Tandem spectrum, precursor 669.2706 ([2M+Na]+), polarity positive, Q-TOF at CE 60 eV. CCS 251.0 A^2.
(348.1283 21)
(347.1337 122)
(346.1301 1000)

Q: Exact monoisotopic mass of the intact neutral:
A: 323.1401
Q: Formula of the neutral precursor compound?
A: C16H22ClN3O2
